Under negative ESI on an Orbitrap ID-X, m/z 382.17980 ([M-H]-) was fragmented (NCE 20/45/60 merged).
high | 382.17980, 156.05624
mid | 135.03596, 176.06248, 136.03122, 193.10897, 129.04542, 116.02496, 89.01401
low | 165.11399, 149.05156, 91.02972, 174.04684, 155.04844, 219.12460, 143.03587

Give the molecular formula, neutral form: C19H22FN7O. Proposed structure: c1c(C#N)cnc(NC2CCN(c3nc(C(=O)N(C)C)nc(C)c3C)C2)c1F.
